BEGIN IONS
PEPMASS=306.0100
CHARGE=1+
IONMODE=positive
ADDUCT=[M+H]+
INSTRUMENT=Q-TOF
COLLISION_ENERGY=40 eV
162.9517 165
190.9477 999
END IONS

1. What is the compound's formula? C12H10Cl2FNO3
2. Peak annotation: 190.9477 C7H2Cl2FO+, 162.9517 C6H2Cl2F+
3. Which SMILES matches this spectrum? O=C(O)C1CCCN1C(=O)c1cc(F)c(Cl)cc1Cl
